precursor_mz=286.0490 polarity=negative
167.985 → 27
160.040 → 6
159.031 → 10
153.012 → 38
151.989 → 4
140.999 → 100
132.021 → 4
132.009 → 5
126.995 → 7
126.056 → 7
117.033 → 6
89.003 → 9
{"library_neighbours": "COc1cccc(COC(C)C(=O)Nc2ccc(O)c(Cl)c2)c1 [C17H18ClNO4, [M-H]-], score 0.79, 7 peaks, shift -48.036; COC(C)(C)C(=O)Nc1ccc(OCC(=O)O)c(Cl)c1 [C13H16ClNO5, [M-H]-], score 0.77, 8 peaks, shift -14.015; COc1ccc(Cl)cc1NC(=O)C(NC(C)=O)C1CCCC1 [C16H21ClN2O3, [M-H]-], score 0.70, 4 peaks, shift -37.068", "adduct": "[M-H]-", "formula": "C12H14ClNO5", "fragments": "160.040 C9H6NO2-; 153.012 C8H6ClO-; 89.003 C6HO-", "smiles": "COC(C)C(=O)Nc1ccc(OCC(=O)O)c(Cl)c1", "name": "2-[2-chloro-4-(2-methoxypropanamido)phenoxy]acetic acid", "instrument": "Bruker timsTOF Pro 2", "collision_energy": "60 eV", "ccs": "175.4"}
